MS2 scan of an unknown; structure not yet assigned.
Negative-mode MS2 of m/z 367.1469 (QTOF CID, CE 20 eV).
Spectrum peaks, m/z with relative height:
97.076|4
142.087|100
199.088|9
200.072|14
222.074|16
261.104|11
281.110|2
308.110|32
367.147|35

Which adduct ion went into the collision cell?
[M-H]-
Best-fit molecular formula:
C18H22F2N2O4
Predicted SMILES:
CC(=O)NC(CC(=O)N(CC(C)C(=O)O)C1CC1)c1c(F)cccc1F
